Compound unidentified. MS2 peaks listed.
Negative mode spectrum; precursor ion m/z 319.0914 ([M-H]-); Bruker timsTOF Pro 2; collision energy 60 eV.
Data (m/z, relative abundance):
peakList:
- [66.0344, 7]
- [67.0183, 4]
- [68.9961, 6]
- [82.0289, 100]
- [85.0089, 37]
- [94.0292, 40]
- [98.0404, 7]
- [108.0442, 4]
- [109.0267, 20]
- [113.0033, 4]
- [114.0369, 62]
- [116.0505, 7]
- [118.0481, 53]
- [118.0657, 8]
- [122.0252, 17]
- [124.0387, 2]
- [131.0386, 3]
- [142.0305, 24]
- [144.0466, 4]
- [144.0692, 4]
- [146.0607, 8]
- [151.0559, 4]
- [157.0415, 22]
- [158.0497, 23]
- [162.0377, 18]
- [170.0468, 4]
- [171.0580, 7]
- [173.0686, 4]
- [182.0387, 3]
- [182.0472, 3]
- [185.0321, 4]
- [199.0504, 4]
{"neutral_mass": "320.0984", "precursor_ion": "C13H14F3N2O4-", "fragments": "142.0305 C6H5FNO2-; 118.0481 C5H6F2N-; 109.0267 C4H4F3-; 94.0292 C5H4NO-; 82.0289 C4H4NO-", "formula": "C13H15F3N2O4", "rdbe": "6", "groups": "carboxylic acid, amide, pyrrolidine, trifluoromethyl", "smiles": "Cc1noc(C)c1CC(=O)N1CC(C(=O)O)C(C(F)(F)F)C1"}
